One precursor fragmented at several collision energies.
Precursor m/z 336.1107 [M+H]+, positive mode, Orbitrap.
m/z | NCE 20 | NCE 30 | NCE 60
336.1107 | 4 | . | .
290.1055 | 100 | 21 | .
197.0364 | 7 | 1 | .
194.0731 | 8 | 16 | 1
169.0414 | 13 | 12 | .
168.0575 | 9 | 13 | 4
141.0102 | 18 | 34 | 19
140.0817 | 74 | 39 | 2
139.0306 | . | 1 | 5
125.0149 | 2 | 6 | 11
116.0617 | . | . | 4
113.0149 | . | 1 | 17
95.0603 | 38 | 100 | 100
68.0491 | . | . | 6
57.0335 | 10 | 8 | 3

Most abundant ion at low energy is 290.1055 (C15H17ClN3O+); at high energy it is 95.0603 (C5H7N2+).
- Note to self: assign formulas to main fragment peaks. 290.1055 C15H17ClN3O+; 194.0731 C11H13ClN+; 169.0414 C9H10ClO+; 168.0575 C9H11ClN+; 141.0102 C7H6ClO+; 140.0817 C6H10N3O+; 125.0149 C7H6Cl+; 113.0149 C6H6Cl+
- Predicted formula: C16H18ClN3O3
- Predicted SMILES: CCC(NC(=O)C(C)n1cccn1)(C(=O)O)c1ccc(Cl)cc1
